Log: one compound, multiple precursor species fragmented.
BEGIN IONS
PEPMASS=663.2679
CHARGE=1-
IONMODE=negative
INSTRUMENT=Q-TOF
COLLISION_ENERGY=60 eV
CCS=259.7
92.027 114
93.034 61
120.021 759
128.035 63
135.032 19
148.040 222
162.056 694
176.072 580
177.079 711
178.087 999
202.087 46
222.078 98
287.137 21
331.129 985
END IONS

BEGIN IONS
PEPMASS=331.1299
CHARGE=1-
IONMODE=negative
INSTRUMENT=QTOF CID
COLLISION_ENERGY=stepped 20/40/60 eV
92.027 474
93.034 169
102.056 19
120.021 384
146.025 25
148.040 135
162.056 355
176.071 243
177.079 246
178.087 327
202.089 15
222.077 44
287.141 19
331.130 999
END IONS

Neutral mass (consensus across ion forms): 332.1376 from 663.2679 as [2M-H]-; 332.1372 from 331.1299 as [M-H]-
Write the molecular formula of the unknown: C17H20N2O5
Fragment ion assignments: from the [2M-H]- precursor, 331.129 C17H19N2O5-; 178.087 C10H12NO2-; 176.072 C10H10NO2-; 162.056 C9H8NO2-; 148.040 C8H6NO2-
Predicted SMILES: CCC(NC(=O)c1ccc(OCc2c(C)noc2C)cc1)C(=O)O
